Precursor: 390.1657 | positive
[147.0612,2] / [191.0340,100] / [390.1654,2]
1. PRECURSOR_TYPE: [M+H]+
2. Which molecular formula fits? C20H24FN3O2S
3. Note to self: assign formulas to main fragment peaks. 191.0340 C11H8FS+
4. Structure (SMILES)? CC(=O)NCCC(=O)N1CCN(Cc2ccc(-c3cccc(F)c3)s2)CC1
5. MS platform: Bruker timsTOF Pro 2
6. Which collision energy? stepped 20/40/60 eV
7. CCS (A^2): 192.5
